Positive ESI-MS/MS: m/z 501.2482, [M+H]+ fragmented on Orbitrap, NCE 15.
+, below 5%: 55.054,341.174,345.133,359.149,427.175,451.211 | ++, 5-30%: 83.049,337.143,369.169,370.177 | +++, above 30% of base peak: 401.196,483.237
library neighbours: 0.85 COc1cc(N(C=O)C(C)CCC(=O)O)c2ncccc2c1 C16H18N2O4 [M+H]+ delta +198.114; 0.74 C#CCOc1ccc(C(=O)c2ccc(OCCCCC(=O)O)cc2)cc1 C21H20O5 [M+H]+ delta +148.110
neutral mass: 500.2410
formula: C28H36O8
fragments: 483.237 C28H35O7+; 451.211 C27H31O6+; 427.175 C24H27O7+; 401.196 C23H29O6+; 370.177 C22H26O5+; 369.169 C22H25O5+; 337.143 C21H21O4+; 83.049 C5H7O+
class: Tannins
np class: Shikimates and Phenylpropanoids > Lignans
groups: ester, alcohol, methoxy, benzene ring
smiles: CC=C(C)C(=O)Oc1c(OC)c(OC)cc2c1-c1c(cc(OC)c(OC)c1OC)CC(C)(O)C(C)C2
